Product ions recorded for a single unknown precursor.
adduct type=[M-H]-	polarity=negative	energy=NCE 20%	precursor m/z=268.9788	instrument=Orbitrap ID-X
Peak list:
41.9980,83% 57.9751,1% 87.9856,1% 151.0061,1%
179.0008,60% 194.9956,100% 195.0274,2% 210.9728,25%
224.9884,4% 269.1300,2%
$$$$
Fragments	224.9884 C9H6ClN2OS-; 210.9728 C8H4ClN2OS-; 179.0008 C8H4ClN2O-
Formula	C10H7ClN2O3S
Smiles	O=C(O)CSc1nnc(-c2ccc(Cl)cc2)o1
